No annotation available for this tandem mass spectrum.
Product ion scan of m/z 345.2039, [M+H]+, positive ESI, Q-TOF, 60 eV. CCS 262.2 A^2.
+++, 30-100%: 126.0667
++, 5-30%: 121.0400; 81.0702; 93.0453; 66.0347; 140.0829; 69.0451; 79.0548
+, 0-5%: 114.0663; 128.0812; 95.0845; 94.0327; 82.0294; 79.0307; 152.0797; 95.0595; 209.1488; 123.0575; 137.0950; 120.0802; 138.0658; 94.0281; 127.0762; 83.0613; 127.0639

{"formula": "C17H24N6O2", "smiles": "Cc1ncncc1C(=O)NC1CCCCC1Cc1nn(C)c(=O)n1C"}
